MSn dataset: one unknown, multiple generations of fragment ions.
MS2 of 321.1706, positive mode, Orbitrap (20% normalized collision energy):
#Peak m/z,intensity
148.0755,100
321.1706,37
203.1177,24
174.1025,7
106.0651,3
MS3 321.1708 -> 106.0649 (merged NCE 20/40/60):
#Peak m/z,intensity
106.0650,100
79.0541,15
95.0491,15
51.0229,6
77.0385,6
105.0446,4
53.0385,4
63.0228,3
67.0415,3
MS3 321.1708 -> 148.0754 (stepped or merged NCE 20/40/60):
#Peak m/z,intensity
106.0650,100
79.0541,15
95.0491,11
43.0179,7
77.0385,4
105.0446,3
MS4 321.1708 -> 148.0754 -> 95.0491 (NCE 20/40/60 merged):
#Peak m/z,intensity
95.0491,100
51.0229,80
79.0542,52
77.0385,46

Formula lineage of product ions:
C19H21N4O+ -(C12H13N3O)-> C7H8N+
C19H21N4O+ -(C10H11N3)-> C9H10NO+ -(C3H3N)-> C6H7O+
adduct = [M+H]+
formula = C19H20N4O
smiles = C1C(n2cnc3ccccc32)CN1Cc1ccc(NC(C)=O)cc1
